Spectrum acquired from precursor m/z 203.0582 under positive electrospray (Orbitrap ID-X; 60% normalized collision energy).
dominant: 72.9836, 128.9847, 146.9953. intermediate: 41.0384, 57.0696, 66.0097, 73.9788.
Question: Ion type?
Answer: [M+H]+
Question: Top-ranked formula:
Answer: C8H11ClN2O2
Question: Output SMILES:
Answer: C(C)C(C)n1cc(Cl)c(C(=O)O)n1
